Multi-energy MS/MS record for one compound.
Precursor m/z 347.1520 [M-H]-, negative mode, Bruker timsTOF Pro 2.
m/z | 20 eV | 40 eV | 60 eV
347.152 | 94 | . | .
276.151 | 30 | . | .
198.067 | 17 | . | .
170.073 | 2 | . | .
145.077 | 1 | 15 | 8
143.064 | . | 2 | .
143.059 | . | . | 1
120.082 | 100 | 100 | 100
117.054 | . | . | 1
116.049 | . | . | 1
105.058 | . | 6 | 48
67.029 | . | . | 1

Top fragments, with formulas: 198.067 C11H8N3O-, 145.077 C9H9N2-, 120.082 C8H10N-, 105.058 C7H7N-. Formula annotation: C20H20N4O2. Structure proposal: c1cc(CC)cc(NC(=O)C(=O)NCc2cccc(-n3cccn3)c2)c1. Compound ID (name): N-(3-ethylphenyl)-N'-{[3-(1H-pyrazol-1-yl)phenyl]methyl}ethanediamide.
